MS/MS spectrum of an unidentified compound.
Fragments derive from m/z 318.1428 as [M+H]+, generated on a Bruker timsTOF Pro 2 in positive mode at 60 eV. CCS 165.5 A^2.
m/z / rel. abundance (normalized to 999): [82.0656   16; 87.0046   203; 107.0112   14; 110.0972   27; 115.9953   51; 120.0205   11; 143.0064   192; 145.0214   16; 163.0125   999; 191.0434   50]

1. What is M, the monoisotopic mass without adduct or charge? 317.1351
2. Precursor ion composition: C14H19F3N3O2+
3. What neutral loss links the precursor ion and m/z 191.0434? C7H13NO
4. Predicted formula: C14H18F3N3O2
5. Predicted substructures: amide, piperidine, pyrazole, trifluoromethyl
6. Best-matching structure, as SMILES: CCn1cc(C(=O)N2CCCC3OCCC32)c(C(F)(F)F)n1
